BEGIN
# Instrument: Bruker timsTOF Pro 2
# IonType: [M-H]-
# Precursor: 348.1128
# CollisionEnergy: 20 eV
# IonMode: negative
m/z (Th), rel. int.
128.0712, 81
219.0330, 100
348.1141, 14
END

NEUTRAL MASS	349.1193
FORMULA	C17H20ClN3O3
FRAGMENTS	219.0330 C11H8ClN2O-, 128.0712 C6H10NO2-
SMILES	O=C(O)C1CCN(C(=O)NCCc2c[nH]c3c(Cl)cccc23)CC1
NAME	1-{[2-(7-chloro-1H-indol-3-yl)ethyl]carbamoyl}piperidine-4-carboxylic acid
